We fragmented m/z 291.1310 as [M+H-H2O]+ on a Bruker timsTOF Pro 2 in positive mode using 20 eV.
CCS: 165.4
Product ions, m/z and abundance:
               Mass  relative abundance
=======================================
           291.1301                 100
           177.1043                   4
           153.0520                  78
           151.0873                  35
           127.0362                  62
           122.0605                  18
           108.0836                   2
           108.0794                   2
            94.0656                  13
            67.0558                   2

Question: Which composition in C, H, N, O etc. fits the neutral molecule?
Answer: C16H18F2N2O2
Question: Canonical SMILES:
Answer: N#CC1(C(=O)NCC(O)Cc2ccc(F)cc2F)CCCC1
